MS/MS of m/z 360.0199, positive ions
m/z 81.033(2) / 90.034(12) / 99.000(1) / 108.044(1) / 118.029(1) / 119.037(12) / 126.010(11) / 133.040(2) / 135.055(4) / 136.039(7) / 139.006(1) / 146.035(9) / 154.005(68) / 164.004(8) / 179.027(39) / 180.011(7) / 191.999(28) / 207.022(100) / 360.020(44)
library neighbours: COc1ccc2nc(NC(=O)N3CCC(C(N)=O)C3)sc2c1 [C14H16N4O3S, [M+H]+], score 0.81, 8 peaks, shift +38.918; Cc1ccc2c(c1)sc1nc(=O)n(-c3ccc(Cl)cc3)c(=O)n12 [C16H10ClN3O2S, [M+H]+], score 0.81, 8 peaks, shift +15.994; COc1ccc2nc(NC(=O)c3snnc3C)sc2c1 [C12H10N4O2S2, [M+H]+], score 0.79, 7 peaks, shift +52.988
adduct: [M+H]+
candidate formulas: C16H10ClN3O3S (-1.4 ppm), C11H7F2N5O5S (-2.7 ppm), C16H8Cl2FN5 (-4.1 ppm); 64 CHNOPSFCl formulas within 5 ppm
formula: C16H10ClN3O3S
precursor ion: C16H11ClN3O3S+
class: Organoheterocyclic compounds > Benzothiazoles
smiles: COc1ccc2c(c1)sc1nc(=O)n(-c3cccc(Cl)c3)c(=O)n12
name: PDE11-IN-1
instrument: Orbitrap ID-X
collision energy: NCE 20/30/60 merged
